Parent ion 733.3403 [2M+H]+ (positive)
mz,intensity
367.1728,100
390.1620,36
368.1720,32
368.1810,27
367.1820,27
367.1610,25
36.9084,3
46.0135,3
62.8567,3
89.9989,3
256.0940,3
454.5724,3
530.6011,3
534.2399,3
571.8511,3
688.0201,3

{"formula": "C18H21F3N4O", "name": "1-(3-benzyl-1H-pyrazole-5-carbonyl)-4-(1,1,1-trifluoropropan-2-yl)piperazine", "smiles": "CC(N1CCN(C(=O)c2cc(Cc3ccccc3)n[nH]2)CC1)C(F)(F)F", "instrument": "Bruker timsTOF Pro 2", "collision_energy": "40 eV", "ccs": "268.4"}
